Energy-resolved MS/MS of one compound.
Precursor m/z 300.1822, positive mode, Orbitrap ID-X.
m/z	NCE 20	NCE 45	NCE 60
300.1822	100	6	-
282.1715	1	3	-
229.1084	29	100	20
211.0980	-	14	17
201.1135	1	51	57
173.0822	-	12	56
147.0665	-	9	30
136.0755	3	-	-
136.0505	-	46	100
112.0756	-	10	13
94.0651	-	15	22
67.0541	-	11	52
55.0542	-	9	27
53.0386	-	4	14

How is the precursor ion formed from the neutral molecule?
[M+H]+
What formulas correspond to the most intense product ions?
229.1084 C12H13N4O+; 211.0980 C12H11N4+; 201.1135 C11H13N4+; 173.0822 C9H9N4+; 147.0665 C7H7N4+; 112.0756 C6H10NO+; 94.0651 C6H8N+; 67.0541 C5H7+
Anyone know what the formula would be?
C16H21N5O
SMILES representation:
O=C(NCC1CC1)C1CCCN(c2ncnc3[nH]ccc23)C1
